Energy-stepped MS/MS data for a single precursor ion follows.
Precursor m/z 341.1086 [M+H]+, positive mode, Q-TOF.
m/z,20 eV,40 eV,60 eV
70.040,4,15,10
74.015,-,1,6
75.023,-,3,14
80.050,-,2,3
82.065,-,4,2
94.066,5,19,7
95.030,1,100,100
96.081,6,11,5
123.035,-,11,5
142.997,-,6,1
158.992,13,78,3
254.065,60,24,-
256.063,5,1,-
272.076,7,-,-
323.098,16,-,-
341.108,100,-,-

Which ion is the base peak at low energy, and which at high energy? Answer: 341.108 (C14H18FN4O3S+) and 95.030 (C6H4F+), respectively.
Main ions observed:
323.098 C14H16FN4O2S+; 254.065 C12H13FNO2S+; 158.992 C6H4FO2S+; 96.081 C6H10N+; 95.030 C6H4F+; 94.066 C6H8N+; 75.023 C6H3+; 70.040 C2H4N3+
Molecular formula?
C14H17FN4O3S
Can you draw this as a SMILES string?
n1nccn1CC1(O)CCCN(S(=O)(=O)c2ccc(F)cc2)C1
Name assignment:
1-(4-fluorobenzenesulfonyl)-3-[(1H-1,2,3-triazol-1-yl)methyl]piperidin-3-ol
